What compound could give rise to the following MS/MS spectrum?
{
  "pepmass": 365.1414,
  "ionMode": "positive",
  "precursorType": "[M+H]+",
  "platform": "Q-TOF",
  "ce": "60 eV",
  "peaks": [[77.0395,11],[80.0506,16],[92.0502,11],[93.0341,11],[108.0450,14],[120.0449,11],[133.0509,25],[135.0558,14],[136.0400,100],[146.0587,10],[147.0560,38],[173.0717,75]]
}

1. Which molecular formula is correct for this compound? C20H17FN4O2
2. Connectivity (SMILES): Fc1ccc(-c2noc(C3CCCN(c4nc5ccccc5o4)C3)n2)cc1
